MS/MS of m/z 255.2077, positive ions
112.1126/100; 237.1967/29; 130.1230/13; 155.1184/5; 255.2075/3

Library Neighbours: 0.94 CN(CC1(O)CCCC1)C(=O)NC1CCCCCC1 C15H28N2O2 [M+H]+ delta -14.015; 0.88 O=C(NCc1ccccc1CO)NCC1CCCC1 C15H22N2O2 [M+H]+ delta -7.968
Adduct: [M+H]+
Neutral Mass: 254.1994
Formula: C14H26N2O2
Fragments: 237.1967 C14H25N2O+, 155.1184 C8H15N2O+, 130.1230 C7H16NO+, 112.1126 C7H14N+
Neutral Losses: H2O (water) to 237.1967
Smiles: CC(C)(O)CN(C(=O)NC1CCC1(C)C)C1CC1
Instrument: Bruker timsTOF Pro 2
Collision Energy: 20 eV
